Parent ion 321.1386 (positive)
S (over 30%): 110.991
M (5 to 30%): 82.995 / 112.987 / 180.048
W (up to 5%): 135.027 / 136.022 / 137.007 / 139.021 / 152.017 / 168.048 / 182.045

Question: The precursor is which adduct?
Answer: [M+H]+
Question: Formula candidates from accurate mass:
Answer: C23H16N2 (-0.1 ppm), C15H20N4O2S (+2.0 ppm), C17H21ClN2O2 (+6.8 ppm), C14H25Cl2F3 (+8.7 ppm), C18H22FO2P (-8.8 ppm); 47 CHNOPSFCl formulas within 10 ppm
Question: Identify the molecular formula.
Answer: C15H20N4O2S
Question: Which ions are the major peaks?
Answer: 180.048 C9H10NOS+, 110.991 C5H3OS+, 82.995 C4H3S+
Question: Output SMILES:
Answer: c1(CN2CCCN(C(=O)c3ccsc3)CC2)nnc(CC)o1
Question: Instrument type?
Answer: Bruker timsTOF Pro 2
Question: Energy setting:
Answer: 60 eV
Question: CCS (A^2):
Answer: 172.7
